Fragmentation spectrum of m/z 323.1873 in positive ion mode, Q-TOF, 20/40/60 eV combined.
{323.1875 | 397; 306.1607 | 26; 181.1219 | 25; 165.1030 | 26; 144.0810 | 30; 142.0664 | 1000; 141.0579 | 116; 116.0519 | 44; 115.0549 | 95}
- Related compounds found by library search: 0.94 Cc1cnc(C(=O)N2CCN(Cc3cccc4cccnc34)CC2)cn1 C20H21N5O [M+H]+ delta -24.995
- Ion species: [M+H]+
- What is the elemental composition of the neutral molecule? C19H22N4O
- Give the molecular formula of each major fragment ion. 142.0664 C10H8N+; 141.0579 C10H7N+; 116.0519 C8H6N+
- What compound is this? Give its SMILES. Cn1cc(C2OCCCC2NCc2ccc3ncccc3c2)cn1
